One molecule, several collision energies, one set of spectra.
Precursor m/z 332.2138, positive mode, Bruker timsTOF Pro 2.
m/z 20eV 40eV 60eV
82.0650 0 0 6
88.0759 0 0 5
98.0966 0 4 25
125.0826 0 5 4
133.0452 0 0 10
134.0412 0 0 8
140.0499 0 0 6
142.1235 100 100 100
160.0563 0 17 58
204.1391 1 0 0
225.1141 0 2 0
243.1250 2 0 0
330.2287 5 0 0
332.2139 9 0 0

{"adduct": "[M+H]+", "fragments": "160.0563 C10H7FN+, 142.1235 C8H16NO+, 98.0966 C6H12N+", "formula": "C19H26FN3O", "smiles": "c1(CN(C)CC2CCN(CCO)CC2)ccc(F)c2cccnc12"}
